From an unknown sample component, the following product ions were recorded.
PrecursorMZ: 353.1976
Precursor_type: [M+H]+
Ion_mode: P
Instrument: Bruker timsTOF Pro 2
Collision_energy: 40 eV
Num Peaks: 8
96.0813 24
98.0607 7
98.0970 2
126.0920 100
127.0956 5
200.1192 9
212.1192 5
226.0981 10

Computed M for [M+H]+: 353.1976 - 1.0073 = 352.1903
Filtering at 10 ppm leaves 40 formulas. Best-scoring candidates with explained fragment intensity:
C11H26FN8O2P +0.8 ppm, 97%
C20H24N4O2 +1.1 ppm, 97%
C17H25FN4O3 -2.1 ppm, 97%
C18H29N2O3P -3.6 ppm, 97%
C19H29ClN2O2 -4.1 ppm, 97%
Tie-break: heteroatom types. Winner C20H24N4O2 (+1.1 ppm, RDBE 11); runner-up C17H25FN4O3 needs more element kinds.
Fragments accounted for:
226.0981 C13H12N3O+, loss of C7H13NO
212.1192 C13H14N3+, loss of C7H11NO2
200.1192 C12H14N3+, loss of C8H11NO2
126.0920 C7H12NO+, loss of C13H13N3O
98.0607 C5H8NO+, loss of C15H17N3O
96.0813 C6H10N+, loss of C14H15N3O2
Cleaved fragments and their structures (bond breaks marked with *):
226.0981 *C(=O)Nc1cc(C2CC2)nn1-c1ccccc1
200.1192 *Nc1cc(C2CC2)nn1-c1ccccc1
126.0920 *CN1CCOCC12CC2
Identified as O=C(CN1CCOCC12CC2)Nc1cc(C2CC2)nn1-c1ccccc1 (molecular formula C20H24N4O2).
